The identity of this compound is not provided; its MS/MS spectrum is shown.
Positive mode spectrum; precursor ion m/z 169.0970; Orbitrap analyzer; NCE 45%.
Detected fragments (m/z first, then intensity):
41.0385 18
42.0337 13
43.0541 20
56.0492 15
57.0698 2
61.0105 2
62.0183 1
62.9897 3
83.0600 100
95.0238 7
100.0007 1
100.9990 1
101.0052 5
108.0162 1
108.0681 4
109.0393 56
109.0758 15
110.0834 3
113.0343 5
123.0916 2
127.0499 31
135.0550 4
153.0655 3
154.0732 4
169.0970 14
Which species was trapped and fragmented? [M+H]+. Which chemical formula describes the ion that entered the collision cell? C8H13N2O2+. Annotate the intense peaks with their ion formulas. 127.0499 C5H7N2O2+, 109.0393 C5H5N2O+, 83.0600 C4H7N2+, 43.0541 C3H7+, 41.0385 C3H5+. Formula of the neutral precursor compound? C8H12N2O2. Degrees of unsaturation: 4. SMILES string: Cc1[nH]nc(C(C)C)c1C(=O)O.
